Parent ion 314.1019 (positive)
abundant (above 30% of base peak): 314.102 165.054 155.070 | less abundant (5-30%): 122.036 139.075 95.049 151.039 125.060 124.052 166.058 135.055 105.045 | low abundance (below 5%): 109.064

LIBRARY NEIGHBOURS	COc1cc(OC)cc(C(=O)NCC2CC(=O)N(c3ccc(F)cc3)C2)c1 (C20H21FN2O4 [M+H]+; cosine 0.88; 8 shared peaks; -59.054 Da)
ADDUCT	[M+H]+
FORMULA	C17H15NO5
FRAGMENTS	165.054 C9H9O3+, 151.039 C8H7O3+, 139.075 C8H11O2+, 122.036 C7H6O2+, 95.049 C6H7O+
CLASS	Isocoumarans
SMILES	COc1cc(OC)cc(C(=O)Nc2ccc3c(c2)COC3=O)c1
INSTRUMENT	Orbitrap ID-X
COLLISION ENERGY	NCE 20/45/60 merged
